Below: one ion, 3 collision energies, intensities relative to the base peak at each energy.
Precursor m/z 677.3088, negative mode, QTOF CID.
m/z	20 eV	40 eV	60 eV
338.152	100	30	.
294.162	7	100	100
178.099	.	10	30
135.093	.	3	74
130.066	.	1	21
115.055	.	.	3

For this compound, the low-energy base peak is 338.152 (C19H20N3O3-) and the high-energy base peak is 294.162 (C18H20N3O-).
ADDUCT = [2M-H]-
FRAGMENTS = 338.152 C19H20N3O3-; 294.162 C18H20N3O-; 178.099 C9H12N3O-; 135.093 C8H11N2-; 130.066 C9H8N-
FORMULA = C19H21N3O3
SMILES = Cc1nc(C(C)C)ncc1C(=O)NC1CC(C(=O)O)c2ccccc21
